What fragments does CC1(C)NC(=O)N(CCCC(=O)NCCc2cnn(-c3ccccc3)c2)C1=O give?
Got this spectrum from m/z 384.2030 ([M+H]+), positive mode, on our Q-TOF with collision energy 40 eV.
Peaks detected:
tall, over 30%: 169.0979 [C8H13N2O2+], 171.0924 [C11H11N2+], 188.1190 [C11H14N3+]. medium, 5 to 30%: 86.0602 [C4H8NO+], 98.0604 [C5H8NO+], 141.1027 [C7H13N2O+], 154.0869 [C8H12NO2+], 197.0927 [C9H13N2O3+].
CCS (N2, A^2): 187.4
